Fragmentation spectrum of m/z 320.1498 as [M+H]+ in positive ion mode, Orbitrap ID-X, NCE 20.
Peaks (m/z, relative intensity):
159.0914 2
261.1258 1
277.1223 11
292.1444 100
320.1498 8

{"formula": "C18H17N5O", "precursor_ion": "C18H18N5O+", "groups": "methoxy, benzene ring, indole", "smiles": "COc1ccc(-n2nnnc2-c2c[nH]c3c(C)c(C)ccc23)cc1", "name": "3-[1-(4-methoxyphenyl)-1H-tetraazol-5-yl]-6,7-dimethyl-1H-indole"}
